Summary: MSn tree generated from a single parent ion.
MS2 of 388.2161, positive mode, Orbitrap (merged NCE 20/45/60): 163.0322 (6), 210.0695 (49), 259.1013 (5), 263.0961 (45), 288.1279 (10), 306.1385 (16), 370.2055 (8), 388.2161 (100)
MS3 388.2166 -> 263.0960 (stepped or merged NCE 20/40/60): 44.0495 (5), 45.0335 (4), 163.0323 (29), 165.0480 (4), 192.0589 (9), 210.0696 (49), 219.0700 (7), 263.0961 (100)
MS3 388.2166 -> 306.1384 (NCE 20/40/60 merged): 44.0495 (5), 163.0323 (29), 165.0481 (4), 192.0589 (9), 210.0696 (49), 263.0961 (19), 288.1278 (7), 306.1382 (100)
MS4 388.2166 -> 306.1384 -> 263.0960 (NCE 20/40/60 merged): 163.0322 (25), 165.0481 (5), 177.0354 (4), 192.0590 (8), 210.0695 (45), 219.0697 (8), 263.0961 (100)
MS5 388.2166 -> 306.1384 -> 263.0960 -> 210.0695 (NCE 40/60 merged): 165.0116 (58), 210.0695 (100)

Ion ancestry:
C20H30N5OS+ -(C8H15N)-> C12H15N4OS+
C20H30N5OS+ -(C6H10)-> C14H20N5OS+ -(C2H5N)-> C12H15N4OS+ -(C3H3N)-> C9H12N3OS+
{"adduct": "[M+H]+", "formula": "C20H29N5OS", "name": "2-(4-CYCLOHEXYLPIPERAZINE-1-CARBONYL)-N,N,5-TRIMETHYLTHIENO[3,4-D]PYRIMIDIN-4-AMINE", "smiles": "c12csc(C)c1c(N(C)C)nc(C(=O)N1CCN(C3CCCCC3)CC1)n2"}
